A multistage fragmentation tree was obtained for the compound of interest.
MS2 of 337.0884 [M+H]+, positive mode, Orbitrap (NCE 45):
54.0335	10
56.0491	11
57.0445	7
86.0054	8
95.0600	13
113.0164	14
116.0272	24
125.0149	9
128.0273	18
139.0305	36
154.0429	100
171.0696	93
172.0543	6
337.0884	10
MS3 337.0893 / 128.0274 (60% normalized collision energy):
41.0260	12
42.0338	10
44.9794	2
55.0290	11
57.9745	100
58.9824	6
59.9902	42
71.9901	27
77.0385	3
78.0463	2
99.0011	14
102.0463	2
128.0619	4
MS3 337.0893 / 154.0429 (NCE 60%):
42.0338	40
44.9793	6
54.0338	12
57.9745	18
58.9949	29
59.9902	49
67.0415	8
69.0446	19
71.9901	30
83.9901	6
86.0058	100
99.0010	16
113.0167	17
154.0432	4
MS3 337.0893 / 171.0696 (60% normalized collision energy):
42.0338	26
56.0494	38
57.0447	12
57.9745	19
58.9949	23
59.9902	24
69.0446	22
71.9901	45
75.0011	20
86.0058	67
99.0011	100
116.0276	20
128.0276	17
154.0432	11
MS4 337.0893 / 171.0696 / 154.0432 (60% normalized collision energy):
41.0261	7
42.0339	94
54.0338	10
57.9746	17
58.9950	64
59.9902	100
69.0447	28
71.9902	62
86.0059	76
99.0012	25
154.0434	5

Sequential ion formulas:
C15H18ClN4OS+, minus C11H12ClNO gives C4H6N3S+
C15H18ClN4OS+, minus C9H10ClNO gives C6H8N3S+
C15H18ClN4OS+, minus C9H7ClO gives C6H11N4S+, minus H3N gives C6H8N3S+
{"formula": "C15H17ClN4OS", "smiles": "Cc1nnc(N2CC(NC(=O)CCc3cccc(Cl)c3)C2)s1"}
